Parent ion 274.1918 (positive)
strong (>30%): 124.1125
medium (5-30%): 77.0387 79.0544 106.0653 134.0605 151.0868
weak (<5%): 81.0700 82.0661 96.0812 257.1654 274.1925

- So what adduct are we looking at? [M+H]+
- Top-ranked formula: C16H23N3O
- Fragment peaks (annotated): 124.1125 C8H14N+; 106.0653 C7H8N+; 79.0544 C6H7+
- What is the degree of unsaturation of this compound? 7
- Which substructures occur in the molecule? amide, primary amine, pyridine
- Proposed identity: N-{1-aminospiro[2.5]octan-6-yl}-4,5-dimethylpyridine-2-carboxamide
- SMILES: Cc1cnc(C(=O)NC2CCC3(CC2)CC3N)cc1C
- Instrument: Bruker timsTOF Pro 2
- CE: 20/40/60 eV combined
- Collision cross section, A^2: 168.0
